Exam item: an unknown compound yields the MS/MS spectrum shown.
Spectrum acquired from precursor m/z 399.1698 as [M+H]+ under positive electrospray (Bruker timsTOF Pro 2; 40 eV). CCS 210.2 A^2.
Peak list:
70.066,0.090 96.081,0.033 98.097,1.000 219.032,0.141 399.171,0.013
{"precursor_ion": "C20H24ClN6O+", "formula": "C20H23ClN6O", "smiles": "Cc1cn(-c2ccccc2Cl)nc1C(=O)Nc1cnn(C2CCN(C)CC2)c1", "name": "1-(2-chlorophenyl)-4-methyl-N-[1-(1-methylpiperidin-4-yl)-1H-pyrazol-4-yl]-1H-pyrazole-3-carboxamide"}
